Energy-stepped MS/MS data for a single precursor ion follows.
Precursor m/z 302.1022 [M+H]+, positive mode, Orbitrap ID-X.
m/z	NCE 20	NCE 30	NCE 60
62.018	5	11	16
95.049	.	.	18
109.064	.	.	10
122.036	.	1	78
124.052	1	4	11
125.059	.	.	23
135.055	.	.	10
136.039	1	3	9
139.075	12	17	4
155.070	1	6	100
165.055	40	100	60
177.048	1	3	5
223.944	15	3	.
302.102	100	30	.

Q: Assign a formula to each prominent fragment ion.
165.055 C9H9O3+; 139.075 C8H11O2+; 125.059 C7H9O2+; 124.052 C7H8O2+; 122.036 C7H6O2+; 95.049 C6H7O+
Assigned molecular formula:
C16H15NO5
SMILES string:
COc1cc(OC)cc(C(=O)Nc2ccc3c(c2)OCO3)c1
